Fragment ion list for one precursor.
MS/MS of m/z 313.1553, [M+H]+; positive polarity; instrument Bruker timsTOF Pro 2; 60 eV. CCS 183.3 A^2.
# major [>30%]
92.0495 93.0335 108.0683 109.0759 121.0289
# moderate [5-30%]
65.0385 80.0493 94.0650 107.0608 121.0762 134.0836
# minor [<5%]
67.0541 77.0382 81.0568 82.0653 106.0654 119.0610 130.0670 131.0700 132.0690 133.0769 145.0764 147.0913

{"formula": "C18H20N2O3", "groups": "amide; phenol; aniline nitrogen; benzene ring", "smiles": "O=C(Nc1ccc(NC2CCOCC2)cc1)c1ccccc1O"}
